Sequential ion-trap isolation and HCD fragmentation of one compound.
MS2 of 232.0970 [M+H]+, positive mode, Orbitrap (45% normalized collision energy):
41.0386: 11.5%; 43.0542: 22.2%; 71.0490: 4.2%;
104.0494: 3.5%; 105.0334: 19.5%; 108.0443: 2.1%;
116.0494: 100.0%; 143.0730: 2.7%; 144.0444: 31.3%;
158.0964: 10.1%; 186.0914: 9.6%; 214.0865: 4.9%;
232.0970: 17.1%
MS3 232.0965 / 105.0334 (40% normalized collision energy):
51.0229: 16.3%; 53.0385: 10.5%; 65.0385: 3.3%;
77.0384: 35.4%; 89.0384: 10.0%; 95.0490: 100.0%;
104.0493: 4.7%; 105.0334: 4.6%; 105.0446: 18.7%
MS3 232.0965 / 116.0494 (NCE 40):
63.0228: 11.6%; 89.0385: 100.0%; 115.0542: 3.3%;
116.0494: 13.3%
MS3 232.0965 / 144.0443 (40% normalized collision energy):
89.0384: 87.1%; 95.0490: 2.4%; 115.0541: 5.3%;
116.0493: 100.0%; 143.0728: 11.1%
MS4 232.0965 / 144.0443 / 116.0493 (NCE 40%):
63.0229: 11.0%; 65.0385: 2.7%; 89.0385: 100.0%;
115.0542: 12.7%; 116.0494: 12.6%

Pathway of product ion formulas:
C13H14NO3+, minus C5H8O3 gives C8H6N+
C13H14NO3+, minus C4H8O2 gives C9H6NO+, minus CO gives C8H6N+
Q: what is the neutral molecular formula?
C13H13NO3
What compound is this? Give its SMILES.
CC(C)c1oc(-c2ccccc2)nc1C(=O)O
Which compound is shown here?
2-phenyl-5-(propan-2-yl)-1,3-oxazole-4-carboxylic acid
